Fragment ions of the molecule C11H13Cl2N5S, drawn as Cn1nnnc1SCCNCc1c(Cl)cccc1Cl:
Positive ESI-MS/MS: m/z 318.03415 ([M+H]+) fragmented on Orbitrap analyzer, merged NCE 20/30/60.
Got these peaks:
m/z	abundance
158.97612	1.000
170.99028	0.026
188.00258	0.223
190.94808	0.025
202.01830	0.296
233.99040	0.344
318.03381	0.055
